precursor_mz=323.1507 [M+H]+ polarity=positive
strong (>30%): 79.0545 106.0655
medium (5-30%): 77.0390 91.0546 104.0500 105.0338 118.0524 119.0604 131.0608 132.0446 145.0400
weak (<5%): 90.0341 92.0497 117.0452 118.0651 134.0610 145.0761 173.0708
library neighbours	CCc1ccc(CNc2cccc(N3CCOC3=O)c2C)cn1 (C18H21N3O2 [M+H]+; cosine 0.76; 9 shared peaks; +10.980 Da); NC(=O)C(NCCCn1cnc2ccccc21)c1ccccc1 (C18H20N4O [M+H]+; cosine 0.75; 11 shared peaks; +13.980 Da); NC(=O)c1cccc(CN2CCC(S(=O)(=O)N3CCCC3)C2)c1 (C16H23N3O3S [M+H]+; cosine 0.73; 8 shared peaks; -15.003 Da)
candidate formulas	C10H20ClFN8O (+0.5 ppm), C18H18N4O2 (+1.4 ppm), C7H21ClF2N8O2 (-3.0 ppm), C10H23ClN8S (-6.4 ppm); 41 CHNOPSFCl formulas within 10 ppm
formula	C18H18N4O2
fragments	132.0446 C8H6NO+; 131.0608 C8H7N2+; 119.0604 C7H7N2+; 118.0524 C7H6N2+; 106.0655 C7H8N+; 91.0546 C7H7+; 79.0545 C6H7+; 77.0390 C6H5+
diagnostic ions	91.0546 = benzyl/tropylium, 77.0390 = phenyl
smiles	NC(=O)C(NC(=O)CCn1cnc2ccccc21)c1ccccc1
instrument	Bruker timsTOF Pro 2
collision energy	60 eV
ccs	175.8
